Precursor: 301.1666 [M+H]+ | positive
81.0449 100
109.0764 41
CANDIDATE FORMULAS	C16H20N4O2 (+2.3 ppm), C11H21ClN8 (+5.2 ppm), C8H25ClN8S (-6.1 ppm), C13H26F2O3S (+7.5 ppm), C13H24N4O2S (-8.9 ppm); 25 CHNOPSFCl formulas within 10 ppm
FORMULA	C16H20N4O2
PRECURSOR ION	C16H21N4O2+
FRAGMENTS	109.0764 C6H9N2+, 81.0449 C4H5N2+
SMILES	CCn1cc(CNc2nc3cc(CCOC)ccc3o2)cn1
NAME	N-[(1-ethyl-1H-pyrazol-4-yl)methyl]-5-(2-methoxyethyl)-1,3-benzoxazol-2-amine
INSTRUMENT	Bruker timsTOF Pro 2
COLLISION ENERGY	60 eV
CCS	175.3
